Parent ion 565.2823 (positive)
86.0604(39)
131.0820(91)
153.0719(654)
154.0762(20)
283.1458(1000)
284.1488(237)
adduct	[2M+H]+
neutral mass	282.1380
formula	C14H19FN2O3
groups	amide; alcohol; methoxy; secondary amine; benzene ring; pyrrolidine; aryl fluoride
name	N-[1-(5-fluoro-2-methoxyphenyl)ethyl]-4-hydroxypyrrolidine-2-carboxamide
smiles	COc1ccc(F)cc1C(C)NC(=O)C1CC(O)CN1
instrument	Bruker timsTOF Pro 2
collision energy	20/40/60 eV combined
ccs	220.2
